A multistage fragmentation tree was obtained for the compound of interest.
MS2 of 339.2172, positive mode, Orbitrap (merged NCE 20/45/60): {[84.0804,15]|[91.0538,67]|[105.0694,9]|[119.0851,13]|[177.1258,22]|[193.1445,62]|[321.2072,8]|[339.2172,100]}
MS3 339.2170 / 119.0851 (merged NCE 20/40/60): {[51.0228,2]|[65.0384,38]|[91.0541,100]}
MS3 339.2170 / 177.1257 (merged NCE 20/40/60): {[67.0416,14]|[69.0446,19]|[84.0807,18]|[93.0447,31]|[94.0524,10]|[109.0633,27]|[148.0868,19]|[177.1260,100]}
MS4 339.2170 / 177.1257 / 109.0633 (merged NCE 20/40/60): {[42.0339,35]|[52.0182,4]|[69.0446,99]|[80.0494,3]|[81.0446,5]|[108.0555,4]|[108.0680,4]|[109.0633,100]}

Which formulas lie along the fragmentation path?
C20H27N4O+, minus C11H16N4O gives C9H11+
C20H27N4O+, minus C10H12NO gives C10H15N3+, minus C5H8 gives C5H7N3+
1. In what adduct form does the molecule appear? [M+H]+
2. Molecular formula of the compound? C20H26N4O
3. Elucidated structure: CCC(C(=O)NCc1nccc(N2CCCCC2)n1)c1ccccc1
